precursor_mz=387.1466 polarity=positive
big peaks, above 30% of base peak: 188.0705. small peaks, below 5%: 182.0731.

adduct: [M+H]+
candidate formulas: C19H19FN4O4 (+0.8 ppm), C21H23ClN2O3 (-1.0 ppm), C17H21F3N4OS (+1.3 ppm), C22H18N4O3 (+3.7 ppm), C17H24F2N4S2 (-4.5 ppm); 59 CHNOPSFCl formulas within 5 ppm
formula: C21H23ClN2O3
fragments: 188.0705 C11H10NO2+
smiles: O=C1CCCc2cc(C(=O)N(CCCO)Cc3cccc(Cl)c3)ccc2N1
instrument: Orbitrap ID-X
collision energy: NCE 30
